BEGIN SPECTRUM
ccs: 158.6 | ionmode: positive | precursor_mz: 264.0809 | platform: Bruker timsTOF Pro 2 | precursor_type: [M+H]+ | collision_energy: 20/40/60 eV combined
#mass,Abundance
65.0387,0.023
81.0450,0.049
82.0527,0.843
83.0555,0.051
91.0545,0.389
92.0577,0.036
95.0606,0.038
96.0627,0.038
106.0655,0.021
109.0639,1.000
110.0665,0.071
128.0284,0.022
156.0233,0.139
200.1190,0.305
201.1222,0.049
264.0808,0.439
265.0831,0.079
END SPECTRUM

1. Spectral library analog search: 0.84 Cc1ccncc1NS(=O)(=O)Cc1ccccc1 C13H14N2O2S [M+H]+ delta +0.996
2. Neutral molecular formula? C12H13N3O2S
3. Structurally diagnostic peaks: 91.0545 = benzyl/tropylium
4. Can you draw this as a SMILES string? Nc1ccc(NS(=O)(=O)Cc2ccccc2)cn1
